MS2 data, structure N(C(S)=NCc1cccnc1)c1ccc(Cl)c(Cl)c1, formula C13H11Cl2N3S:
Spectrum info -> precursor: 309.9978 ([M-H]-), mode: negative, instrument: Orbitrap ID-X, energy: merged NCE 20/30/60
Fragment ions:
[
159.9717 Th / 100 <C6H4Cl2N->;
149.0170 Th / 84;
309.9967 Th / 15 <C13H10Cl2N3S->;
276.0090 Th / 12 <C13H8Cl2N3->;
103.0295 Th / 5;
123.9951 Th / 3 <C6H3ClN->;
117.0450 Th / 2 <C7H5N2->
]
